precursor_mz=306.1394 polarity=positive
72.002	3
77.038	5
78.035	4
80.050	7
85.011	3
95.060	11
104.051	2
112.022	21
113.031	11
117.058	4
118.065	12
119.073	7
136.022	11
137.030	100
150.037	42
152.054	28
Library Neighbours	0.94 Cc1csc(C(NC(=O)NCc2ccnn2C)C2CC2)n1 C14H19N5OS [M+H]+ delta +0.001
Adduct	[M+H]+
Neutral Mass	305.1310
Formula	C14H19N5OS
Smiles	Cc1csc(C(NC(=O)NCc2c[nH]nc2C)C2CC2)n1
Name	3-[cyclopropyl(4-methyl-1,3-thiazol-2-yl)methyl]-1-[(3-methyl-1H-pyrazol-4-yl)methyl]urea
Instrument	Bruker timsTOF Pro 2
Collision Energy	60 eV
Ccs	170.6
